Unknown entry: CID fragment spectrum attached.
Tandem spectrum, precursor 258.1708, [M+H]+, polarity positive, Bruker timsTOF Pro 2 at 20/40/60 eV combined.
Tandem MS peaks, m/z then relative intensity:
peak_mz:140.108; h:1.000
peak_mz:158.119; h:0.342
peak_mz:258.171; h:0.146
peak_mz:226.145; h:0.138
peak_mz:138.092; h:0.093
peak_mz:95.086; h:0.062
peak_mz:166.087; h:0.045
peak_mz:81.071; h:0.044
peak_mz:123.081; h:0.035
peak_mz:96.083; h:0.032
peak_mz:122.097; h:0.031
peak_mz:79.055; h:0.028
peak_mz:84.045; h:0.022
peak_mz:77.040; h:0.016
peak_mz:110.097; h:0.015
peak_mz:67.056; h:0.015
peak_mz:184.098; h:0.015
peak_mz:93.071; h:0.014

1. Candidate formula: C13H23NO4
2. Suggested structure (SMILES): COC(C)CC(=O)N1CCCCC1CCC(=O)O
